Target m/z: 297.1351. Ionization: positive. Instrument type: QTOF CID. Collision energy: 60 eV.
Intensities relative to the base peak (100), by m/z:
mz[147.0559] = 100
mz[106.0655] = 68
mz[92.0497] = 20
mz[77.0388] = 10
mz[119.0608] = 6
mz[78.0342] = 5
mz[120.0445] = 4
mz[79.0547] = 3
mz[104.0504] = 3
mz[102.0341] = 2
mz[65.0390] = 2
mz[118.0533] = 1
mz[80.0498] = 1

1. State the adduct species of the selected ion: [M+H]+
2. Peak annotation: 147.0559 C8H7N2O+, 119.0608 C7H7N2+, 106.0655 C7H8N+, 92.0497 C6H6N+, 78.0342 C5H4N+, 77.0388 C6H5+
3. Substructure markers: 77.0388 = phenyl
4. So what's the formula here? C16H16N4O2
5. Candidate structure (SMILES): O=C(CCc1ccncc1)NCc1ccc2[nH]c(=O)[nH]c2c1
